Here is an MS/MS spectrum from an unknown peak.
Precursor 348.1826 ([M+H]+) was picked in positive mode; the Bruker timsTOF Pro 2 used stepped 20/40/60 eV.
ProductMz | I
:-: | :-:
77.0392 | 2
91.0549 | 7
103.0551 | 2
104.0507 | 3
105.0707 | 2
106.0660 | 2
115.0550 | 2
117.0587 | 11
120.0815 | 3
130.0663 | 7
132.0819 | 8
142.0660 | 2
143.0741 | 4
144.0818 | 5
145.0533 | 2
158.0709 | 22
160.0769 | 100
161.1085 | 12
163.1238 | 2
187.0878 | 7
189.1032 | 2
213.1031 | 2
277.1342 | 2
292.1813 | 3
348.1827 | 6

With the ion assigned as [M+H]+, the free molecule has mass 348.1826 - 1.0073 = 347.1753.
40 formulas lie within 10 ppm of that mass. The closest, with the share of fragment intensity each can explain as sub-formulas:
C17H22FN5O2 -1.2 ppm, 87%
C20H21N5O +2.1 ppm, 88%
C18H26N3O2P -2.7 ppm, 87%
Result: C20H21N5O explains the most MS/MS signal at +2.1 ppm, RDBE 13.
What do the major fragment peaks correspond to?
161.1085 C10H13N2+, loss of C10H9N3O
160.0769 C10H10NO+, loss of C10H12N4
158.0709 C9H8N3+, loss of C11H14N2O
132.0819 C9H10N+, loss of C11H12N4O
117.0587 C8H7N+, loss of C12H15N4O
Substructure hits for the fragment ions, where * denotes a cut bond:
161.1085 *N1CCN(c2ccccc2)CC1
158.0709 *c1cn(-c2ccc(C)cc2)nn1
This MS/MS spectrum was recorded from Cc1ccc(-n2cc(C(=O)N3CCN(c4ccccc4)CC3)nn2)cc1, which has the formula C20H21N5O.
